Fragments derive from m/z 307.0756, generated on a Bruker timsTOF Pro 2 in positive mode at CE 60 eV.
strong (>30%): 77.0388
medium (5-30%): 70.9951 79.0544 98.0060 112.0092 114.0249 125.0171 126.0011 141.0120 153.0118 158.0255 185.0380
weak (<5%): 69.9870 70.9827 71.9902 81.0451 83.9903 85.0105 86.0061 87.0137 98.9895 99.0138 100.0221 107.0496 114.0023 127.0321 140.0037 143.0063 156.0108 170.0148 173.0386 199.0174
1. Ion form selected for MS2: [M+H]+
2. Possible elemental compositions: C22H10O2 (+0.8 ppm), C9H9F3N6O3 (-1.6 ppm), C14H14N2O4S (+2.9 ppm), C8H15N6O3PS (+6.3 ppm), C7H6F4N10 (-9.7 ppm); 71 CHNOPSFCl formulas within 10 ppm
3. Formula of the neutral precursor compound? C14H14N2O4S
4. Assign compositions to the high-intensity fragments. 185.0380 C7H9N2O2S+; 158.0255 C6H8NO2S+; 141.0120 C5H5N2OS+; 126.0011 C5H4NOS+; 125.0171 C5H5N2S+; 112.0092 C4H4N2S+; 98.0060 C4H4NS+; 77.0388 C6H5+
5. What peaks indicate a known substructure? 77.0388 = phenyl
6. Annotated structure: COC(=O)c1sc(NC(=O)COc2ccccc2)nc1C
